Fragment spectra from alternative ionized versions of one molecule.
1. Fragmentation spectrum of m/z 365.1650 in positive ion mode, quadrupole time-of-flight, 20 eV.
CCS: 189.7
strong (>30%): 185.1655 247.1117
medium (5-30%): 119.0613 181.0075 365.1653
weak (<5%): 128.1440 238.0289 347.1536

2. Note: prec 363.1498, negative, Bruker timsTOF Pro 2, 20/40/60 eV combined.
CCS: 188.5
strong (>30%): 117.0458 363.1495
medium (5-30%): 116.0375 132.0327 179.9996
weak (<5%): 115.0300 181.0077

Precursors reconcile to 364.1577 from 365.1650 as [M+H]+; 364.1571 from 363.1498 as [M-H]-.
Q: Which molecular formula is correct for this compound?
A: C17H24N4O3S
Q: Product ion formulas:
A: from the [M+H]+ precursor, 247.1117 C10H19N2O3S+; 185.1655 C10H21N2O+; 181.0075 C7H5N2O2S+; 128.1440 C8H18N+; 119.0613 C7H7N2+
Q: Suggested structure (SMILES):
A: CCCC1CCCN(C(=O)CNS(=O)(=O)c2c[nH]c3ncccc23)C1
